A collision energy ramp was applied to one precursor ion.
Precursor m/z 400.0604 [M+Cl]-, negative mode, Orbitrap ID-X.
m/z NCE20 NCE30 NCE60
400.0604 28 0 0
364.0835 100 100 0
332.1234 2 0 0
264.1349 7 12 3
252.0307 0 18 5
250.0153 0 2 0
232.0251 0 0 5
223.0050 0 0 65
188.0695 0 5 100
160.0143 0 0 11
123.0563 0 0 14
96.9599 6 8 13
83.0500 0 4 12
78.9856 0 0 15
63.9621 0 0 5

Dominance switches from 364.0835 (C15H17F3NO4S-) to 188.0695 (C9H9F3N-) across the collision energy range.
- Predicted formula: C15H18F3NO4S
- Resolved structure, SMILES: CS(=O)(=O)c1cc(CNC(=O)C2(O)CCCC2)cc(C(F)(F)F)c1
